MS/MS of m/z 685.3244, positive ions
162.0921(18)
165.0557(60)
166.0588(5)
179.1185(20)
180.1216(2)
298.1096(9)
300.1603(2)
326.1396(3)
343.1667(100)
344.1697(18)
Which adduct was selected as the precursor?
[2M+H]+
Q: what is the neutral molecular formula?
C19H22N2O4
For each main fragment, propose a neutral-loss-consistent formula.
343.1667 C19H23N2O4+, 179.1185 C10H15N2O+, 165.0557 C9H9O3+
Equivalents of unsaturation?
10
Groups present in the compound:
amide; phenol; methoxy; benzene ring
Structure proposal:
COc1cc(C)cc(C(=O)NCc2ccc(C(=O)N(C)C)cc2)c1O
What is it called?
N-{[4-(dimethylcarbamoyl)phenyl]methyl}-2-hydroxy-3-methoxy-5-methylbenzamide
Instrument:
Bruker timsTOF Pro 2
Which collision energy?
40 eV
CCS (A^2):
251.5
